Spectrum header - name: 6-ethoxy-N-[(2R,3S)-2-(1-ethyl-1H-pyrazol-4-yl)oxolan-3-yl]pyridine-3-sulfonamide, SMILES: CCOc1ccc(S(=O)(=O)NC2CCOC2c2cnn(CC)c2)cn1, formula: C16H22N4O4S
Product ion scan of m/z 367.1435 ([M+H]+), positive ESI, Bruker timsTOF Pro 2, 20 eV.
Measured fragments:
ProductMz;Height;annotation
84.0445;15.9;C4H6NO+
97.0764;10.8;C5H9N2+
164.1189;10.0;C9H14N3+
170.0276;34.6;C7H8NO2S+
181.1216;50.7;
186.0226;37.0;C7H8NO3S+
271.0752;71.5;C11H15N2O4S+
367.1445;100.0;C16H23N4O4S+
